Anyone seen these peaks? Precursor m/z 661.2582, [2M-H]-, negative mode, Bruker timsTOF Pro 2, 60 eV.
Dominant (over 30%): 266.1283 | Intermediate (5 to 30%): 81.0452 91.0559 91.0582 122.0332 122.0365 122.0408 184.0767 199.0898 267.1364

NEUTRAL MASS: 331.1332
FORMULA: C17H18FN3O3
SMILES: Cn1ncc(C(=O)O)c1C(=O)N1CC(F)C(Cc2ccccc2)C1
